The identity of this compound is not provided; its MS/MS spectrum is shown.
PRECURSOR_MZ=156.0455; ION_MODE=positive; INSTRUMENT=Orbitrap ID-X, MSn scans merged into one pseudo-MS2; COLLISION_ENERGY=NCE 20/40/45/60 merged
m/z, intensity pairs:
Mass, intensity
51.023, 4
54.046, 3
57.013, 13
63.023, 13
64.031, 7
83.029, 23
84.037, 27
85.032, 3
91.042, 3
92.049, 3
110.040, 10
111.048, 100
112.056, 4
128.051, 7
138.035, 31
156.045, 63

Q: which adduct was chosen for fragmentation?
[M+H]+
Based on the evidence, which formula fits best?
C7H6FNO2
In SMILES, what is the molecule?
c1(F)cncc(CC(=O)O)c1
